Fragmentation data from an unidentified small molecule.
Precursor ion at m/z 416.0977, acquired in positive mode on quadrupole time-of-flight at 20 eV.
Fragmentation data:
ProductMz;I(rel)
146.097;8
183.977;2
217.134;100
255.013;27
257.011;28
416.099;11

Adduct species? [M+H]+. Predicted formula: C20H22BrN3O2. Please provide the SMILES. CN(CC(=O)Nc1ccc2c(c1)CCC2)CC(=O)Nc1ccccc1Br.
